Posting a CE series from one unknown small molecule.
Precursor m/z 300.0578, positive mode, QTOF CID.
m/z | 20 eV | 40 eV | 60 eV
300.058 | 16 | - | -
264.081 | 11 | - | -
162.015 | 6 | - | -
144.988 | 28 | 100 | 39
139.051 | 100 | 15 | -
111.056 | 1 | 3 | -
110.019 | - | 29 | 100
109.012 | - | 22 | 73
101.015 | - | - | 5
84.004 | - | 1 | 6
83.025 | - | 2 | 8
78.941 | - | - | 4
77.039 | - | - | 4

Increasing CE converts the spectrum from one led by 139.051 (C6H7N2O2+) to one led by 110.019 (C6H6S+).
Which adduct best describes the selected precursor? [M+H]+. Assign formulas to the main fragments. 264.081 C12H14N3O2S+, 144.988 C6H6ClS+, 139.051 C6H7N2O2+, 110.019 C6H6S+, 109.012 C6H5S+. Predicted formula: C12H14ClN3O2S. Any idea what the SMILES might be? Cc1noc(CCC(=O)NCCc2ccc(Cl)s2)n1. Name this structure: N-[2-(5-chlorothiophen-2-yl)ethyl]-3-(3-methyl-1,2,4-oxadiazol-5-yl)propanamide.
